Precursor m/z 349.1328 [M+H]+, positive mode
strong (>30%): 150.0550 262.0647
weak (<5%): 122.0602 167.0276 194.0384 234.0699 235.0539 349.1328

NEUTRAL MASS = 348.1256
FORMULA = C16H20N4O3S
NEUTRAL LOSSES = C4H9NO (morpholine) to 262.0647
SMILES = Cc1nc(C2CC2)oc1C(=O)Nc1nc(CN2CCOCC2)cs1
INSTRUMENT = Orbitrap ID-X
COLLISION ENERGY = 30% (normalized)
